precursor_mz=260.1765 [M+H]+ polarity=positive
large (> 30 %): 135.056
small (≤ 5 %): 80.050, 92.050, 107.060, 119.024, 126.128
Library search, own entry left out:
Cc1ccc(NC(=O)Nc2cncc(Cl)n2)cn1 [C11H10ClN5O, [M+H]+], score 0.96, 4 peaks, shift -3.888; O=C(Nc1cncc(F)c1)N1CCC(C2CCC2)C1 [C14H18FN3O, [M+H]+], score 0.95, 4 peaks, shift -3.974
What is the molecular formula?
C15H21N3O
Assign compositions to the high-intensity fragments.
135.056 C7H7N2O+; 126.128 C8H16N+
Lost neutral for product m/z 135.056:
C8H15N
Present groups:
urea, pyridine, pyrrolidine
Elucidated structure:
c1(NC(=O)N2CCC(C3CCC3)C2)ccc(C)nc1
What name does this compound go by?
3-cyclobutyl-N-(6-methylpyridin-3-yl)pyrrolidine-1-carboxamide
MS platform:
Bruker timsTOF Pro 2
Energy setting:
40 eV
Collision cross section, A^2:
169.3
